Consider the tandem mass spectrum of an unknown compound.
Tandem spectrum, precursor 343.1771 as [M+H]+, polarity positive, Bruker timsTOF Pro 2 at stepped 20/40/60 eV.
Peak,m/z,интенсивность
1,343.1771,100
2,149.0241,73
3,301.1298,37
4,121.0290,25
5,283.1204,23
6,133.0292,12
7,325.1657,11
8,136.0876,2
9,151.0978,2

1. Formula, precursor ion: C18H23N4O3+
2. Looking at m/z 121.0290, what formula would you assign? C7H5O2+
3. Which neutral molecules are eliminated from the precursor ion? C3H6 (propene) to 301.1298
4. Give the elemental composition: C18H22N4O3
5. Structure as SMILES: CC(C)n1cnnc1C1CCCN(C(=O)c2cccc(C(=O)O)c2)C1
6. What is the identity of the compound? 3-{3-[4-(propan-2-yl)-4H-1,2,4-triazol-3-yl]piperidine-1-carbonyl}benzoic acid
